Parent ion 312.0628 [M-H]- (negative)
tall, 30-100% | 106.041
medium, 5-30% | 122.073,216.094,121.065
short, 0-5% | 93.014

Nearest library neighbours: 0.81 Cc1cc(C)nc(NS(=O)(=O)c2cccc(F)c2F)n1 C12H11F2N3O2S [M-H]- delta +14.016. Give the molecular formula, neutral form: C13H13F2N3O2S. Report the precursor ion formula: C13H12F2N3O2S-. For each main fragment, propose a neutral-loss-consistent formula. 122.073 C6H8N3-; 106.041 C5H4N3-. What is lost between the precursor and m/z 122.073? C7H4F2O2S. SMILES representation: n1c(C)cc(C)nc1NS(=O)(=O)Cc1ccc(F)cc1F. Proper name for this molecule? 1-(2,4-difluorophenyl)-N-(4,6-dimethylpyrimidin-2-yl)methanesulfonamide. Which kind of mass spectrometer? Bruker timsTOF Pro 2. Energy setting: 40 eV. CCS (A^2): 168.1.
